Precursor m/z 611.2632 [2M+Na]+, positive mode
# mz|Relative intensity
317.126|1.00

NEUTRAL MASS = 294.1368
FORMULA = C18H18N2O2
FRAGMENTS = 317.126 C18H18N2NaO2+
INSTRUMENT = Bruker timsTOF Pro 2
COLLISION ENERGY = 20 eV
CCS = 272.6
